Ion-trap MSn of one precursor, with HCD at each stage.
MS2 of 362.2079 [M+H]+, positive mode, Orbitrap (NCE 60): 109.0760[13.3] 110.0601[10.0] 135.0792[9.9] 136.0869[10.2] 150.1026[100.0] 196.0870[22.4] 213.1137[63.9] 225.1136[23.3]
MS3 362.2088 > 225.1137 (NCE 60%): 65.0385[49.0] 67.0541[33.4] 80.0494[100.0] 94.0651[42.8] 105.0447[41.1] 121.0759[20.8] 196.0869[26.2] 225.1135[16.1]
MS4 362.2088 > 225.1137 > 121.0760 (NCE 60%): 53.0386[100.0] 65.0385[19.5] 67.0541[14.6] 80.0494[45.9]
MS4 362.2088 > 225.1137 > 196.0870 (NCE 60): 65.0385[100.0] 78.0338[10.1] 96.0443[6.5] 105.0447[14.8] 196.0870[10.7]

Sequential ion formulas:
C20H24N7+ -(C7H11N3)-> C13H13N4+ -(C6H4N2)-> C7H9N2+
C20H24N7+ -(C7H11N3)-> C13H13N4+ -(CH3N)-> C12H10N3+
formula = C20H23N7
smiles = Cc1nc(C2CCCN(c3nc(-c4cccnc4)nc4c3CCC4)C2)n[nH]1
